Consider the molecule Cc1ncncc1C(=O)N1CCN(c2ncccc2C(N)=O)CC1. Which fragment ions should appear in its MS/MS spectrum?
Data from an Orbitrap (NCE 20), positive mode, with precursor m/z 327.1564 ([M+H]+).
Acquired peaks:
strong (>30%): 283.1193 310.1302
medium (5-30%): 164.0820 188.0820 327.1566
weak (<5%): 121.0397 147.0554 149.0709 205.1087
